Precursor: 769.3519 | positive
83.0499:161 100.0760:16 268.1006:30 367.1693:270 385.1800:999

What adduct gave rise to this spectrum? [2M+H]+
Neutral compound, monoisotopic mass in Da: 384.1719
Chemical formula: C18H28N2O5S
Which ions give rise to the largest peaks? 268.1006 C13H18NO3S+; 83.0499 C5H7O+
Unsaturation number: 6
Output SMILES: CCN(CC)S(=O)(=O)c1ccc(CCC(=O)NCC2(O)CCOC2)cc1
Chemical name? 3-[4-(diethylsulfamoyl)phenyl]-N-[(3-hydroxyoxolan-3-yl)methyl]propanamide
Instrument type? Bruker timsTOF Pro 2
CE: 20/40/60 eV combined
CCS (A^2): 261.1
